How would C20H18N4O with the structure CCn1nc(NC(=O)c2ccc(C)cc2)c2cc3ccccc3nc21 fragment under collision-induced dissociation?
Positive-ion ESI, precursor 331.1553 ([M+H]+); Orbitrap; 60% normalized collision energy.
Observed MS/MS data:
strong (>30%): 119.049 [C8H7O+]
medium (5-30%): 91.054 [C7H7+] 109.065
weak (<5%): 285.114 [C18H13N4+] 186.066 155.060 331.156 [C20H19N4O+] 184.074 [C10H8N4+] 212.106 [C12H12N4+]
